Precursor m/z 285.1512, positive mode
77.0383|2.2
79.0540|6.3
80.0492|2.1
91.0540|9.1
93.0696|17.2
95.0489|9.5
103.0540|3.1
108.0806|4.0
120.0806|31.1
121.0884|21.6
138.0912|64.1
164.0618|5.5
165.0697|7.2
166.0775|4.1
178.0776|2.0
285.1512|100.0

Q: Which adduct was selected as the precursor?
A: [M+H]+
Q: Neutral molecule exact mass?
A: 284.1437
Q: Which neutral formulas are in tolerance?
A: C16H17FN4 (+0.7 ppm), C12H22F2O5 (+1.4 ppm), C13H26F2S2 (-1.7 ppm), C8H21FN6O2S (+3.0 ppm), C8H24N6OS2 (-4.8 ppm); 9 CHNOPSFCl formulas within 5 ppm
Q: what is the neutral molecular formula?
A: C16H17FN4
Q: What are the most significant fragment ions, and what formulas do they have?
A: 164.0618 C8H7FN3+, 120.0806 C8H10N+, 91.0540 C7H7+
Q: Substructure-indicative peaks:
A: 77.0383 = phenyl
Q: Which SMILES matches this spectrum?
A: c1(CNc2nc3ccc(F)cc3n2C)ccc(C)c(C)n1
Q: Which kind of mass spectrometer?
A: Orbitrap ID-X
Q: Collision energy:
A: merged NCE 20/45/60
